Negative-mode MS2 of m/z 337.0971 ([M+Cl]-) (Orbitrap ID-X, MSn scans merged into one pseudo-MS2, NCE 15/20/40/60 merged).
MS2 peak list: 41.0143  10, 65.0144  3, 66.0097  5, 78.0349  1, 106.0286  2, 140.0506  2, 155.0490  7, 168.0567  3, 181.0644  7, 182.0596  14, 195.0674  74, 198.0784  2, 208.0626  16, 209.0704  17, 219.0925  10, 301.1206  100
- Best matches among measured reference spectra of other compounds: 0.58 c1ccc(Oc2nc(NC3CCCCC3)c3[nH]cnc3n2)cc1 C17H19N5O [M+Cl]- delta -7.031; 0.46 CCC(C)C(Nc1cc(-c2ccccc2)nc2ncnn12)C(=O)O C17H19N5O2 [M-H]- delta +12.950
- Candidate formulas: C13H19FN2O5 (-0.3 ppm), C11H21F3N2O2S (+0.4 ppm), C9H24ClN4O3P (+0.8 ppm), C17H14N6 (-1.0 ppm); 20 CHNOPSFCl formulas within 5 ppm
- Which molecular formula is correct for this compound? C17H14N6
- Structure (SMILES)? c1ccc(-c2cc(NCc3cccnc3)n3ncnc3n2)cc1
